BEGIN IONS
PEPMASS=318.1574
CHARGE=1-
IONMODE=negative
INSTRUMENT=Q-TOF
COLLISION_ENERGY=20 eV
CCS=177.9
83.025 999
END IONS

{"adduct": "[M-H]-", "formula": "C15H21N5O3", "smiles": "CCn1cc(C2OCCCC2CNC(=O)c2nonc2C)cn1", "name": "N-{[(2R,3S)-2-(1-ethyl-1H-pyrazol-4-yl)oxan-3-yl]methyl}-4-methyl-1,2,5-oxadiazole-3-carboxamide"}
